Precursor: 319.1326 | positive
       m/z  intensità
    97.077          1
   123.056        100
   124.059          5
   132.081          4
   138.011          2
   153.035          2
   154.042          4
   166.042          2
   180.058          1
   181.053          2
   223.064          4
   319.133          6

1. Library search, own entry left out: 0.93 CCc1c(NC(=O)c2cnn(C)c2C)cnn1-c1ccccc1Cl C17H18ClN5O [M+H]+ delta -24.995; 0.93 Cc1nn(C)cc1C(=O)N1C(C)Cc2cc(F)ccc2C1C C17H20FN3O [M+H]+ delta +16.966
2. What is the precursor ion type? [M+H]+
3. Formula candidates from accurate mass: C16H19ClN4O (+1.8 ppm), C11H19FN6O2S (-6.6 ppm), C9H18N8O3S (+9.6 ppm); 55 CHNOPSFCl formulas within 10 ppm
4. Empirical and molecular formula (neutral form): C16H19ClN4O
5. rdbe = 9
6. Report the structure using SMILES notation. Cc1cc(C(=O)N2CCN(c3ccc(Cl)cc3)CC2)n(C)n1
7. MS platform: Bruker timsTOF Pro 2
8. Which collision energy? 40 eV
9. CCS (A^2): 181.3
